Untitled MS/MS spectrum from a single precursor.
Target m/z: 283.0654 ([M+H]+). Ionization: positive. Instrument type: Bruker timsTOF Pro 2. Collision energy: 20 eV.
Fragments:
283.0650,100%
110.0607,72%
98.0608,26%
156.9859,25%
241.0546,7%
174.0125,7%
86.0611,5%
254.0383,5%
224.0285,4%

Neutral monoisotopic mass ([M+H]+): 283.0654 - 1.0073 = 282.0581 Da
A 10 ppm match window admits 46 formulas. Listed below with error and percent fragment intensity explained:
C9H13F2N2O4P +0.1 ppm, 97%
C8H9F3N4O4 +1.9 ppm, 97%
C14H10N4OS +2.1 ppm, 97%
C13H12ClFN2O2 +3.5 ppm, 97%
C12H12FN2O3P +4.1 ppm, 97%
Explained-intensity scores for C13H12ClFN2O2 and C8H9F3N4O4 are indistinguishable; the molecular formula is C13H12ClFN2O2 (+3.5 ppm, RDBE 8).
Fragments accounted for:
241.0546 C11H11ClFN2O+, loss of C2H2O
174.0125 C7H6ClFNO+, loss of C6H7NO
156.9859 C7H3ClFO+, loss of C6H10N2O
98.0608 C5H8NO+, loss of C8H5ClFNO
We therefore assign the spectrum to Fc1cc(C(=O)NCc2c(C)noc2C)ccc1Cl, a compound of formula C13H12ClFN2O2.
